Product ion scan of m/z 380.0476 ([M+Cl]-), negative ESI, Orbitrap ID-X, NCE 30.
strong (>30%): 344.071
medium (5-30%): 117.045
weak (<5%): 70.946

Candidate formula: C16H15N3O4S. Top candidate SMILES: CCOC(=O)c1ccc(NS(=O)(=O)c2c[nH]c3ncccc23)cc1.
